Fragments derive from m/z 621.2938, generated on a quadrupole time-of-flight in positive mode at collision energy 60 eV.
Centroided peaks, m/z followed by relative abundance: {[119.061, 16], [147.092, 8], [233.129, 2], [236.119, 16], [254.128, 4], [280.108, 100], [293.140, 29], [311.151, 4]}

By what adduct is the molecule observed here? [2M+H]+
What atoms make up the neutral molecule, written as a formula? C17H18N4O2
Please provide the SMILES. CNC(=O)c1ccc(C)c(NC(=O)c2ccnc(C3CC3)n2)c1
Name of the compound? 2-cyclopropyl-N-[2-methyl-5-(methylcarbamoyl)phenyl]pyrimidine-4-carboxamide
